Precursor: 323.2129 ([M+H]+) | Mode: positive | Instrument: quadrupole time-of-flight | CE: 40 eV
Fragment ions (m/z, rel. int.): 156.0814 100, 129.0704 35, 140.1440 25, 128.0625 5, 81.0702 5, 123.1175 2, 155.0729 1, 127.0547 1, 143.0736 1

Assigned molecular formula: C21H26N2O. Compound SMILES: C1CC2CCCCC2N(C(=O)CNc2cccc3ccccc23)C1. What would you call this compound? 1-(decahydroquinolin-1-yl)-2-[(naphthalen-1-yl)amino]ethan-1-one.
